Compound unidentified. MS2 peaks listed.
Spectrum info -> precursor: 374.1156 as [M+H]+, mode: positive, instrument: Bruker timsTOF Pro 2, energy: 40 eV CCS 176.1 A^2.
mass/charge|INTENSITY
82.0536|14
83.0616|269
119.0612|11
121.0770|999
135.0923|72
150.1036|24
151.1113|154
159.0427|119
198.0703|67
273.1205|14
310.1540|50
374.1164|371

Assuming [M+H]+, subtracting the adduct gives 374.1156 - 1.0073 = 373.1083 Da for the neutral.
114 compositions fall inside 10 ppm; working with C16H18F3N3O2S (+3.1 ppm; RDBE 8).
Consistent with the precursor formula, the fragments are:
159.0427 C8H6F3+, loss of C8H13N3O2S
83.0616 C4H7N2+, loss of C12H12F3NO2S
Substructure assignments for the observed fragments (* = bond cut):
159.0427 *Cc1ccccc1C(F)(F)F
Final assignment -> N-({5H,6H,7H,8H-imidazo[1,2-a]pyridin-7-yl}methyl)-1-[2-(trifluoromethyl)phenyl]methanesulfonamide, C16H18F3N3O2S, O=S(=O)(Cc1ccccc1C(F)(F)F)NCC1CCn2ccnc2C1
